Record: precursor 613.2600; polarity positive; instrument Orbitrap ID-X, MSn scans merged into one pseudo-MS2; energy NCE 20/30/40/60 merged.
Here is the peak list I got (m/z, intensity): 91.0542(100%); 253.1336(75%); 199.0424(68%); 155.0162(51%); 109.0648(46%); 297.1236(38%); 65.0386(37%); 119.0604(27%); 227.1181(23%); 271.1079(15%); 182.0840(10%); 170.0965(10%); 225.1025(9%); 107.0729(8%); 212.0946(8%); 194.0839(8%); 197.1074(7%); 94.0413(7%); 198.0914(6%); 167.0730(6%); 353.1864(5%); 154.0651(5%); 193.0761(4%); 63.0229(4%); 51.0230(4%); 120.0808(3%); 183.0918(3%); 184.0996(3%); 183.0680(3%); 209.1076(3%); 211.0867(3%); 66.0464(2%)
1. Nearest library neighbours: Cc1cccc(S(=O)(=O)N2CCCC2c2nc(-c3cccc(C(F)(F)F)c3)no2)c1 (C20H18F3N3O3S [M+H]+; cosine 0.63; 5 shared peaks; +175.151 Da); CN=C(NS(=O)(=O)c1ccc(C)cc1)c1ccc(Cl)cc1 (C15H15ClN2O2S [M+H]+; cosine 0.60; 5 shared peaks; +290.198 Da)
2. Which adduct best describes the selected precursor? [M+H]+
3. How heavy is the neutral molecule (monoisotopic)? 612.2505
4. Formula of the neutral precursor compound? C32H40N2O8S
5. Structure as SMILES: Cc1ccc(S(=O)(=O)OCCOCCOCCOc2ccc(C=Cc3ccc(N(C)C(=O)OC(C)(C)C)cc3)cn2)cc1
